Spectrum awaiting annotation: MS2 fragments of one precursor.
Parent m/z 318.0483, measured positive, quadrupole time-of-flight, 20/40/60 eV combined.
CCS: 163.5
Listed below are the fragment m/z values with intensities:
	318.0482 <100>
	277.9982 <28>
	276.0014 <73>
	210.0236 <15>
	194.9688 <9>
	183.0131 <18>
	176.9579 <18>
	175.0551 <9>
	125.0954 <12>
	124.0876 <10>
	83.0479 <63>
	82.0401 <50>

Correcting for [M+H]+, the parent compound comes out at 318.0483 - 1.0073 = 317.0410 Da.
Even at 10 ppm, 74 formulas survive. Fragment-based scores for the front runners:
C8H14F2N3O4PS -0.1 ppm, 91%
C9H14ClF2N3O3S -0.7 ppm, 91%
C13H17ClNO2PS +1.3 ppm, 91%
C12H13ClFN3O2S +2.9 ppm, 91%
C11H16N3O2PS2 -3.6 ppm, 91%
Fragments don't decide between C12H13ClFN3O2S and C11H16N3O2PS2 here. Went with C12H13ClFN3O2S (+2.9 ppm, RDBE 7).
Consistent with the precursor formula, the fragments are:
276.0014 C9H8ClFN3O2S+, loss of propene (C3H6)
194.9688 C6H5ClFO2S+, loss of C6H9N3
176.9579 C6H3ClFOS+, loss of C6H11N3O
82.0401 C3H4N3+, loss of C9H10ClFO2S
Proposed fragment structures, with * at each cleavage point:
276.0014 *n1ccc(NS(=O)(=O)c2ccc(F)cc2Cl)n1
194.9688 *S(=O)(=O)c1ccc(F)cc1Cl
82.0401 *Nc1ccn(*)n1
Everything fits CC(C)n1ccc(NS(=O)(=O)c2ccc(F)cc2Cl)n1, a C12H13ClFN3O2S molecule.
